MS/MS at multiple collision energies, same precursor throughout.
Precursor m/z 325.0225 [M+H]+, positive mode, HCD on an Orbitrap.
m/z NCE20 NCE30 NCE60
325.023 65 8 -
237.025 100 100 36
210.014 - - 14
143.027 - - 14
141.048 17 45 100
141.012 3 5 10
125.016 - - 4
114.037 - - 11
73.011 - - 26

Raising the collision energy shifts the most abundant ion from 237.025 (C11H10ClN2S+) to 141.048 (C6H9N2S+).
Question: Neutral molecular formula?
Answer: C14H13ClN2OS2
Question: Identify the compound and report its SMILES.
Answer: Cc1cnc(N2C(=O)C(C)SC2c2ccc(Cl)cc2)s1
